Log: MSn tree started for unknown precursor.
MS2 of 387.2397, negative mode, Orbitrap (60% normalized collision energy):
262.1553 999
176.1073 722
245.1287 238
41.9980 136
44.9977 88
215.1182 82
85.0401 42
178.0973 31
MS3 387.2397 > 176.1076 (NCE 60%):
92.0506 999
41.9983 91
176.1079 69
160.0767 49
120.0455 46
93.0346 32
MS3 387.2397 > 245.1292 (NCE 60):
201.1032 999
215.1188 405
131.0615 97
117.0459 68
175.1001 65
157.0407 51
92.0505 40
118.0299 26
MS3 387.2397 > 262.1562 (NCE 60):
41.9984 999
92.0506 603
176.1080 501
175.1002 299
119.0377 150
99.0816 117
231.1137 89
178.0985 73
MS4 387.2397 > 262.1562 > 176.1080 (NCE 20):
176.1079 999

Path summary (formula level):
C21H31N4O3- -(C10H17N3O2)-> C11H14NO-
C21H31N4O3- -(C7H14N2O)-> C14H17N2O2-
C21H31N4O3- -(C7H11NO)-> C14H20N3O2- -(C3H6N2O)-> C11H14NO-
ADDUCT: [M-H]-
FORMULA: C21H32N4O3
SMILES: CC(C)(C)C(=O)Nc1ccc(C(=O)NCCNC(=O)NC2CCCCC2)cc1
NAME: N-(2-(3-cyclohexylureido)ethyl)-4-pivalamidobenzamide
